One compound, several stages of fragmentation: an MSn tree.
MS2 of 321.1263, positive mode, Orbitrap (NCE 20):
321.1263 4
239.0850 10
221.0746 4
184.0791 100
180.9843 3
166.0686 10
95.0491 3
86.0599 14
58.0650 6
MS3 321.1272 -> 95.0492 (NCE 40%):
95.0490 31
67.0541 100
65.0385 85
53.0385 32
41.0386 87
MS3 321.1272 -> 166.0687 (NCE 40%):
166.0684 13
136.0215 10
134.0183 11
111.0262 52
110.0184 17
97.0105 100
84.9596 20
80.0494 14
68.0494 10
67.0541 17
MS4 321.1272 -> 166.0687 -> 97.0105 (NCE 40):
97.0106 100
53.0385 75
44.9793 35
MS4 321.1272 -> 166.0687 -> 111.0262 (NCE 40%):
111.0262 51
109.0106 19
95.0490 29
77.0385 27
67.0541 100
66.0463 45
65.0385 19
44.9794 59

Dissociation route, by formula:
C16H21N2O3S+ -(C10H14N2O2S)-> C6H7O+
C16H21N2O3S+ -(C7H9NO3)-> C9H12NS+ -(C4H7N)-> C5H5S+
C16H21N2O3S+ -(C7H9NO3)-> C9H12NS+ -(C3H5N)-> C6H7S+
Selected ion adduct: [M+H]+
Neutral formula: C16H20N2O3S
Propose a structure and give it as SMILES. CC1CN(C(=O)NCCc2ccco2)CC(c2ccsc2)O1
